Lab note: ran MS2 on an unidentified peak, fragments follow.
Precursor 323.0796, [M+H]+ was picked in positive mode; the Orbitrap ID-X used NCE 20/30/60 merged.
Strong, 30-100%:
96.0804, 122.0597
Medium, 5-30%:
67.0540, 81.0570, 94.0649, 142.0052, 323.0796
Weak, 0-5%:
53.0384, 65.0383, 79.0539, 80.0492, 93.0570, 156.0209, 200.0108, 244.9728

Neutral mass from [M+H]+: 323.0796 - 1.0073 = 322.0723 Da.
formula_candidates=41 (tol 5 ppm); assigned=C15H15ClN2O4; error=+0.9 ppm; rdbe=9
Annotated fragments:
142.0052 C6H5ClNO+, loss of C9H11NO3
122.0597 C7H8NO+, loss of C8H8ClNO3
96.0804 C6H10N+, loss of C9H6ClNO4
94.0649 C6H8N+, loss of C9H8ClNO4
81.0570 C5H7N+, loss of C10H9ClNO4
80.0492 C5H6N+, loss of C10H10ClNO4
79.0539 C6H7+, loss of C9H9ClN2O4
Fragment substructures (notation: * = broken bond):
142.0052 *Nc1ccc(O*)c(Cl)c1
122.0597 *C(=O)c1cc(C)[nH]c1C
96.0804 *c1cc(C)[nH]c1C
94.0649 *c1cc(C)[nH]c1C
Match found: C15H15ClN2O4 / Cc1cc(C(=O)Nc2ccc(OCC(=O)O)c(Cl)c2)c(C)[nH]1
